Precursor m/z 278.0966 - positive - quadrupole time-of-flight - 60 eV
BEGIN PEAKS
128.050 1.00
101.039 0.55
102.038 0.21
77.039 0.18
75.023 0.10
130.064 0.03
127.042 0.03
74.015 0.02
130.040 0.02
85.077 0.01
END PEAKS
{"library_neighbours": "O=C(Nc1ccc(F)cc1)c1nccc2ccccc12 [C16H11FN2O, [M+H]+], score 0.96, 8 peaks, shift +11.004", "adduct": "[M+H]+", "neutral_mass": "277.0885", "candidate_formulas": "C21H11N (+0.6 ppm), C13H15N3O2S (+3.0 ppm), C11H17FNO4P (+5.1 ppm), C10H13F2N3O4 (+6.9 ppm), C10H19N3O2S2 (-9.2 ppm); 31 CHNOPSFCl formulas within 10 ppm", "formula": "C13H15N3O2S", "diagnostic_ions": "77.039 = phenyl", "rdbe": "8", "smiles": "NC1CCN(S(=O)(=O)c2cccc3ncccc23)C1"}
